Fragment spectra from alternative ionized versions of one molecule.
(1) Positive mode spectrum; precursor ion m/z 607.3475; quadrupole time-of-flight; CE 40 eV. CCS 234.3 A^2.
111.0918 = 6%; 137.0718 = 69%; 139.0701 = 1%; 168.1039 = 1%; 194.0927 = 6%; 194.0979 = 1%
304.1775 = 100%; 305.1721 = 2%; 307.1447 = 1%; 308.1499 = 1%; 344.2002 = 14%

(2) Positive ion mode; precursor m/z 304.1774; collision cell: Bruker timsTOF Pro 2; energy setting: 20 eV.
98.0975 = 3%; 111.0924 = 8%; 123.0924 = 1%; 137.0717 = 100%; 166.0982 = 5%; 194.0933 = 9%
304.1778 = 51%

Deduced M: 303.1701 from 607.3475 as [2M+H]+, 303.1701 from 304.1774 as [M+H]+.
{"formula": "C15H21N5O2", "fragments": "from the [M+H]+ precursor, 194.0933 C9H12N3O2+, 166.0982 C8H12N3O+, 137.0717 C7H9N2O+, 111.0924 C6H11N2+, 98.0975 C6H12N+", "smiles": "Cc1nn(C)c(C)c1C(=O)N1CCCCCC1c1ncon1"}
